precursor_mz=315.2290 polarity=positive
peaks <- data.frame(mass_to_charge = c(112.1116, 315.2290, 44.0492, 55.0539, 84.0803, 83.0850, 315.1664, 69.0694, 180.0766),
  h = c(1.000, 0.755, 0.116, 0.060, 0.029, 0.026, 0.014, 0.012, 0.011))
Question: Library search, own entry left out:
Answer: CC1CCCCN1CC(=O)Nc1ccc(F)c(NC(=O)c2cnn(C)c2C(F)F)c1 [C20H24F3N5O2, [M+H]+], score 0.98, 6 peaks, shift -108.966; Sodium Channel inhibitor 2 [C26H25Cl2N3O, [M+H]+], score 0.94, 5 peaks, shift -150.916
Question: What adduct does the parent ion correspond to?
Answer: [M+H]+
Question: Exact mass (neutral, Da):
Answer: 314.2219
Question: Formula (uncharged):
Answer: C17H26N6
Question: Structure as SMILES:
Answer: C1(C)CCCCN1Cc1nc2nc(C)cc(N3CCCC3)n2n1
Question: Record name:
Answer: 2-METHYL-1-{[5-METHYL-7-(PYRROLIDIN-1-YL)-[1,2,4]TRIAZOLO[1,5-A]PYRIMIDIN-2-YL]METHYL}PIPERIDINE
Question: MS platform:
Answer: Orbitrap ID-X
Question: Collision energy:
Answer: NCE 20/30/45/60 merged
